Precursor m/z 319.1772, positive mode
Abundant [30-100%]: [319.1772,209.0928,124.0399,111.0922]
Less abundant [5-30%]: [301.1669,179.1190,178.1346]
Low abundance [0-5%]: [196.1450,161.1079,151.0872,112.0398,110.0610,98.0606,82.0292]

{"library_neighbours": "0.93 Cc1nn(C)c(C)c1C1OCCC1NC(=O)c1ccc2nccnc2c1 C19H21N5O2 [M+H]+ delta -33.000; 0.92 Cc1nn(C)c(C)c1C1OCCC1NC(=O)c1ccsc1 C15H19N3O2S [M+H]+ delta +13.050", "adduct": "[M+H]+", "candidate_formulas": "C16H22N4O3 (+2.3 ppm), C11H22F4N4O2 (+6.4 ppm), C13H23F5N2O (-9.8 ppm); 24 CHNOPSFCl formulas within 10 ppm", "formula": "C16H22N4O3", "neutral_losses": "H2O (water) to 301.1669", "smiles": "c1(C)onc(C)c1C(=O)NC1CCOC1c1c(C)nn(C)c1C", "name": "3,5-dimethyl-N-[(2R,3S)-2-(1,3,5-trimethyl-1H-pyrazol-4-yl)oxolan-3-yl]-1,2-oxazole-4-carboxamide", "instrument": "Bruker timsTOF Pro 2", "collision_energy": "20 eV", "ccs": "175.7"}
